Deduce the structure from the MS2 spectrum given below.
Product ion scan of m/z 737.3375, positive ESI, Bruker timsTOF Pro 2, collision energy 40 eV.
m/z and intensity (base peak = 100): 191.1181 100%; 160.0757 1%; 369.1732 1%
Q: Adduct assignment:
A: [2M+H]+
Q: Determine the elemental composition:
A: C20H21FN4O2
Q: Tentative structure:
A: CNC(=O)Cc1ccc(NC(C)c2nc(-c3ccc(C)c(F)c3)no2)cc1
